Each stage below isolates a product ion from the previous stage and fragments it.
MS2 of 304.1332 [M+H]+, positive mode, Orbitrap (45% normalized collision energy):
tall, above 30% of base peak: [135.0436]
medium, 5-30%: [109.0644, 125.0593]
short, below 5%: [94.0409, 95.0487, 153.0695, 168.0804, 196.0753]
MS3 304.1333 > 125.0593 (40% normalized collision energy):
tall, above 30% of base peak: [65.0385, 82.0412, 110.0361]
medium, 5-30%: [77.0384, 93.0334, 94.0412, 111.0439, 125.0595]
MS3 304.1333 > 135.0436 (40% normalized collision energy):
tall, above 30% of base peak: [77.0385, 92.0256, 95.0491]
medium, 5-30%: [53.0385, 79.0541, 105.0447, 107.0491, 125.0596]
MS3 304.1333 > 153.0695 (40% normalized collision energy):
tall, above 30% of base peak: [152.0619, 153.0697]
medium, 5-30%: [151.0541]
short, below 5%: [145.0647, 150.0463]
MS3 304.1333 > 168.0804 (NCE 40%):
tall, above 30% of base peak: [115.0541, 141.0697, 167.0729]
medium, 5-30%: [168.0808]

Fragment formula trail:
C20H18NO2+ -(C12H11N)-> C8H7O2+
C20H18NO2+ -(C8H9NO2)-> C12H9+
C20H18NO2+ -(C8H8O2)-> C12H10N+
1. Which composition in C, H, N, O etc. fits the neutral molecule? C20H17NO2
2. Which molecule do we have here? N-[1,1'-biphenyl]-3-yl-3-methoxybenzamide
3. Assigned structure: COc1cccc(C(=O)Nc2cccc(-c3ccccc3)c2)c1
